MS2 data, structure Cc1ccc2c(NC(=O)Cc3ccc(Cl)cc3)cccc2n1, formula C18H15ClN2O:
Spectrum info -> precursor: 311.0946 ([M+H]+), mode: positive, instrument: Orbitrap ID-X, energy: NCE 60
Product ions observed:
159.0915 100 C10H11N2+
158.0837 28 C10H10N2+
160.0756 15
185.0710 10 C11H9N2O+
125.0150 7 C7H6Cl+
131.0727 4
142.0650 3 C10H8N+
144.0680 2 C9H8N2+
